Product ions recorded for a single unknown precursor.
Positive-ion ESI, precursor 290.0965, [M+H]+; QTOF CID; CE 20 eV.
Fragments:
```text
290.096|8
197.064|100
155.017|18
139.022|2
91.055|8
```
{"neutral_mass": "289.0885", "precursor_ion": "C14H16N3O2S+", "fragments": "197.064 C10H13O2S+, 155.017 C7H7O2S+, 91.055 C7H7+", "formula": "C14H15N3O2S", "rdbe": "9", "groups": "nitrile, benzene ring, imidazole", "smiles": "Cc1cccc(S(=O)(=O)CCCn2ccnc2C#N)c1"}
